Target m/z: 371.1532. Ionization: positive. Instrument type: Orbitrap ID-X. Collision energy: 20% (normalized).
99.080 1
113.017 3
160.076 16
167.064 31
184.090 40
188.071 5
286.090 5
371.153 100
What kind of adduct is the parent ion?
[M+H]+
What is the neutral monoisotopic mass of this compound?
370.1463
Top-ranked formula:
C19H22N4O2S
Moieties:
amide, methoxy, benzene ring, indole, piperidine, thiazole
Please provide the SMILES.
s1ccnc1N1CCC(NC(=O)Cc2c[nH]c3ccc(OC)cc23)CC1
